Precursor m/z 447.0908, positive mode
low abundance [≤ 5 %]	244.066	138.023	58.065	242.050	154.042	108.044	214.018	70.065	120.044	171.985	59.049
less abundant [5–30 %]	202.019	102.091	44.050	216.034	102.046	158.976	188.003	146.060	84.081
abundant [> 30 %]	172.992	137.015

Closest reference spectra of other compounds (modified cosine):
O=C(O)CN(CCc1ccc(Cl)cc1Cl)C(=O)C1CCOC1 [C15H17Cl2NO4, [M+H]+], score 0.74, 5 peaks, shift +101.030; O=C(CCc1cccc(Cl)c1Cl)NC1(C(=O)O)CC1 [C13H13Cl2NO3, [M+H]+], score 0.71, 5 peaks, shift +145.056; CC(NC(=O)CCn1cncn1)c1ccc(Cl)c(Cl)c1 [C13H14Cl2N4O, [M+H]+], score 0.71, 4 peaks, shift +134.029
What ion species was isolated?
[M+H]+
Calc. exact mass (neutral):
446.0834
Candidate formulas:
C16H18ClF2N6O3P (+0.1 ppm), C19H24Cl2N2O4S (+0.3 ppm), C15H17ClF2N8O2S (-3.7 ppm); 185 CHNOPSFCl formulas within 5 ppm
Molecular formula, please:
C19H24Cl2N2O4S
Molecule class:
Benzenoids > Benzene and substituted derivatives > Sulfanilides
2D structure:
CN(CCc1ccc(Cl)c(Cl)c1)CC(O)COc1ccc(NS(C)(=O)=O)cc1
Instrument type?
Orbitrap ID-X
Energy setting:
NCE 60
